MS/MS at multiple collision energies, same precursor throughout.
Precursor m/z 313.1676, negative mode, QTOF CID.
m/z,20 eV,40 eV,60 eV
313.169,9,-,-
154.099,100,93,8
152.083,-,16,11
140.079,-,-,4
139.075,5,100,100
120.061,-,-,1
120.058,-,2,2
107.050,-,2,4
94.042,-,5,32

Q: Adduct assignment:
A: [M-H]-
Q: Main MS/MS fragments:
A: 154.099 C7H12N3O-; 152.083 C7H10N3O-; 94.042 C4H4N3-
Q: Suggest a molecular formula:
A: C17H22N4O2
Q: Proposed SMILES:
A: COCCc1cc(NC(=O)NC2Cc3ccccc3C2)n(C)n1
